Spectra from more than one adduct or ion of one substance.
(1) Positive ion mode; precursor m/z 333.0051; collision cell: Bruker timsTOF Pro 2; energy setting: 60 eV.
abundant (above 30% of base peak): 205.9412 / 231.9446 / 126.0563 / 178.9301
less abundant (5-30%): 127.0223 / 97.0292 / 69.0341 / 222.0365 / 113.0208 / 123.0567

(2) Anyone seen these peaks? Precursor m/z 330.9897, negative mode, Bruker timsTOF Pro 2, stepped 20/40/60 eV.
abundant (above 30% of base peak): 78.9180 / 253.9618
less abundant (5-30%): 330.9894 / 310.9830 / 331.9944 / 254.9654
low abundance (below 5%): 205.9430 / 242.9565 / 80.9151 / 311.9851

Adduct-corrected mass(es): 331.9978 from 333.0051 as [M+H]+; 331.9970 from 330.9897 as [M-H]-.
Formula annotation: C12H11BrF2N2O2
Peak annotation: from the [M-H]- precursor, 310.9830 C12H9BrFN2O2-; 253.9618 C10H6BrFNO-; 205.9430 C6H3BrF2N-; 78.9180 Br-
Proposed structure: CNC(=O)C1(C(=O)Nc2cc(Br)c(F)cc2F)CC1
